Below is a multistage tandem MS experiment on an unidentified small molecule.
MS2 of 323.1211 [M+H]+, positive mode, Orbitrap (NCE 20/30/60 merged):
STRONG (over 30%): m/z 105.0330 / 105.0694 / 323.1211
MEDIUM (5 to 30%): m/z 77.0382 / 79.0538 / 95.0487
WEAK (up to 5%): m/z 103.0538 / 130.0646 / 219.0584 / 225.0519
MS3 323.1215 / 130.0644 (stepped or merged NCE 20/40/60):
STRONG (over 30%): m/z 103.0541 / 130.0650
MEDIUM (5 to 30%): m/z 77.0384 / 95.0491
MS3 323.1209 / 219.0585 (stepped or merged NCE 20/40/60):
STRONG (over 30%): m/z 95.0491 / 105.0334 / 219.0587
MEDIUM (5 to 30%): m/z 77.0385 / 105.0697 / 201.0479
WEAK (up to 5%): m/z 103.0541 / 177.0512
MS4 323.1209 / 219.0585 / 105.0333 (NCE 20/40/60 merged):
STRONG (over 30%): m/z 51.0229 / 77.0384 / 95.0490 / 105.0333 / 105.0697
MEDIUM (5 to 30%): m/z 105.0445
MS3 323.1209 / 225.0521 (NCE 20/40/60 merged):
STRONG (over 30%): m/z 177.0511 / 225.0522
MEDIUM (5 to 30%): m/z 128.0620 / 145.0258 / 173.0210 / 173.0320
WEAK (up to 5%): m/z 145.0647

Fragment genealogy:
C19H19N2OS+, minus C8H8 gives C11H11N2OS+, minus C4H6N2S gives C7H5O+
{"formula": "C19H18N2OS", "smiles": "Cc1csc(=NC(=O)c2ccccc2)n1CCc1ccccc1"}
